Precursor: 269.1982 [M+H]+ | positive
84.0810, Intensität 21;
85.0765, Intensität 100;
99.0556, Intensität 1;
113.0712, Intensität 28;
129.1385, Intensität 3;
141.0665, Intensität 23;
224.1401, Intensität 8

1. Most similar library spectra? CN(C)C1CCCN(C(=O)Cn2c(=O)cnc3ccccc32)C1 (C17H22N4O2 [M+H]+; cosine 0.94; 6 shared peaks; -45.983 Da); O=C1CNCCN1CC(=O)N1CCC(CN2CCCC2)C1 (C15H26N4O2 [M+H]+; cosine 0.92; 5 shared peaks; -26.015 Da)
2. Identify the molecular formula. C13H24N4O2
3. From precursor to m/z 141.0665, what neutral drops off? C7H16N2
4. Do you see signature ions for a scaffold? 84.0810 = tetrahydropyridinium (piperidine type)
5. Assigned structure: CN(C)C1CCCN(C(=O)CN2CCNCC2=O)C1
6. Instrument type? Bruker timsTOF Pro 2
7. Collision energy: 40 eV
